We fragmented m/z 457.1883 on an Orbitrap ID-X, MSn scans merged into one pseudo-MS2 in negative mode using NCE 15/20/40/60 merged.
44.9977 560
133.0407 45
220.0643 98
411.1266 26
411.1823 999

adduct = [M+HCOO]-
formula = C25H24N4O2
precursor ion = C26H25N4O4-
fragments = 411.1823 C25H23N4O2-; 220.0643 C14H8N2O-; 133.0407 C7H5N2O-
neutral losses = CH2O2 (formic acid from the adduct) to 411.1823
name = 4-[4-(2-METHYLPROPYL)-3-OXO-3,4-DIHYDROQUINOXALIN-2-YL]-N-[(PYRIDIN-4-YL)METHYL]BENZAMIDE
smiles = CC(C)Cn1c(=O)c(-c2ccc(C(=O)NCc3ccncc3)cc2)nc2ccccc21
